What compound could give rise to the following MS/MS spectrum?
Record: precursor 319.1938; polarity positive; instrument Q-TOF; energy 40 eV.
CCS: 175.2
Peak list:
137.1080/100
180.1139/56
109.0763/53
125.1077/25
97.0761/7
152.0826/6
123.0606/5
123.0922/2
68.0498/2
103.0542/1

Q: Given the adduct [M+H]+, what is the neutral mass? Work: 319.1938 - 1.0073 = 318.1865 Da.
Formula: C17H23FN4O, +2.9 ppm, RDBE 8 (one of 18 candidates at 10 ppm).
Taking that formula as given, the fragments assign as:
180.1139 C9H14N3O+, loss of C8H10FN
152.0826 C7H10N3O+, loss of C10H14FN
125.1077 C7H13N2+, loss of C10H11FN2O
123.0606 C8H8F+, loss of C9H16N4O
109.0763 C6H9N2+, loss of C11H15FN2O
97.0761 C5H9N2+, loss of C12H15FN2O
Possible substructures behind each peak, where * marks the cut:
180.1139 *C(=O)NCc1c(C)nn(CC)c1C
152.0826 *C(=O)NCc1c(C)nn(*)c1C
125.1077 *c1c(C)nn(CC)c1C
123.0606 *C(C)c1ccc(F)cc1
The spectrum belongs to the C17H23FN4O compound CCn1nc(C)c(CNC(=O)NC(C)c2ccc(F)cc2)c1C.
